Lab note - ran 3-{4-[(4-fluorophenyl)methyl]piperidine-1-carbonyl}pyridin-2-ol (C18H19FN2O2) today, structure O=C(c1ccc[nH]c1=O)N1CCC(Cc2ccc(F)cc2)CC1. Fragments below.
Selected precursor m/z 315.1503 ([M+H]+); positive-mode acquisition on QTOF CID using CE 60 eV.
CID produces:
**S (>30%)** 94.030 / 109.046 [C7H6F+] / 122.025 [C6H4NO2+]
**M (5-30%)** 194.135 [C12H17FN+]
**W (<5%)** 84.082 [C5H10N+] / 112.040 / 135.061 [C9H8F+] / 149.077 [C10H10F+]
CCS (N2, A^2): 177.6
